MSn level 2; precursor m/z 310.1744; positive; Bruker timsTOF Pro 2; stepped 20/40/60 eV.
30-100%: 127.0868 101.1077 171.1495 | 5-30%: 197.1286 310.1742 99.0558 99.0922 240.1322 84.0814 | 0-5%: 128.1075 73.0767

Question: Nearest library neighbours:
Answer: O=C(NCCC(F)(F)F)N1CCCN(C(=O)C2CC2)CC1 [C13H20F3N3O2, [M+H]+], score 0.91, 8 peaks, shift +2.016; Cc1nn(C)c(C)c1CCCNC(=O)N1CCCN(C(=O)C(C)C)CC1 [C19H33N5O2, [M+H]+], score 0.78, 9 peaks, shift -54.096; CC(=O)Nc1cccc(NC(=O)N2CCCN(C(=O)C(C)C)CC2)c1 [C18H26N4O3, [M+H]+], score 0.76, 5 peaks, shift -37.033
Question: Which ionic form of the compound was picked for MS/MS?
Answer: [M+H]+
Question: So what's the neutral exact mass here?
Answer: 309.1664
Question: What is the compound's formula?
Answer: C13H22F3N3O2
Question: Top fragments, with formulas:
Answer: 171.1495 C9H19N2O+, 127.0868 C6H11N2O+, 101.1077 C5H13N2+
Question: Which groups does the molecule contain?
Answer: amide; urea; trifluoromethyl
Question: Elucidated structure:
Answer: CC(C)C(=O)N1CCCN(C(=O)NC(C)C(F)(F)F)CC1
